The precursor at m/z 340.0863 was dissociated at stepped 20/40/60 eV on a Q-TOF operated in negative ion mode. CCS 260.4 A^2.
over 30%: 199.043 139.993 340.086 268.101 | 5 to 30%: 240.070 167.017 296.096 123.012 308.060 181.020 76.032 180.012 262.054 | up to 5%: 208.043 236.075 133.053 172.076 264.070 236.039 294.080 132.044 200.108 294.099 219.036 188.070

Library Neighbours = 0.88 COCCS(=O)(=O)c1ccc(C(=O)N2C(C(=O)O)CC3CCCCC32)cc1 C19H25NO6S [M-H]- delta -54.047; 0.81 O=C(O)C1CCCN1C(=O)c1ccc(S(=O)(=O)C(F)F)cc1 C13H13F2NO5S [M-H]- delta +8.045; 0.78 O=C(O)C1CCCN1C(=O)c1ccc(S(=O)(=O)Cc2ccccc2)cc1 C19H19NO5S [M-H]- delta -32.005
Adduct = [M-H]-
Formula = C15H19NO6S
Precursor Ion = C15H18NO6S-
Fragments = 268.101 C13H18NO3S-, 199.043 C9H11O3S-, 139.993 C6H4O2S-
Groups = carboxylic acid; amide; sulfone; methoxy; benzene ring; pyrrolidine
Name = 1-[4-(2-methoxyethanesulfonyl)benzoyl]pyrrolidine-2-carboxylic acid
Smiles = COCCS(=O)(=O)c1ccc(C(=O)N2CCCC2C(=O)O)cc1
